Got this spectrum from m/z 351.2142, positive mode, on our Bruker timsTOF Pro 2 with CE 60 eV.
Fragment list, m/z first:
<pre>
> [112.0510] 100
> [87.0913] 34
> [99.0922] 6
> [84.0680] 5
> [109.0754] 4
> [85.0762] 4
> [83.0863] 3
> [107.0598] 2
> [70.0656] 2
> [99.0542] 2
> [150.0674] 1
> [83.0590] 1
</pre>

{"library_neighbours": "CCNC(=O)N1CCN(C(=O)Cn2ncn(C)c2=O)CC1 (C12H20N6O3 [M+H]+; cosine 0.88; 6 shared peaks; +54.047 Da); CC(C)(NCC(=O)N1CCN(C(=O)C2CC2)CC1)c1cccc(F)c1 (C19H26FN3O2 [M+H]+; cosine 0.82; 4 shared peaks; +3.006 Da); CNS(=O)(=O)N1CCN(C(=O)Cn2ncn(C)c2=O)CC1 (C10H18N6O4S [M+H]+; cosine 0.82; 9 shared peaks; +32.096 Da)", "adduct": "[M+H]+", "formula": "C16H26N6O3", "fragments": "112.0510 C4H6N3O+, 109.0754 C6H9N2+, 99.0922 C5H11N2+, 87.0913 C4H11N2+, 84.0680 C4H8N2+", "smiles": "Cn1cnn(CC(=O)N2CCN(C(=O)NC3CCCCC3)CC2)c1=O"}
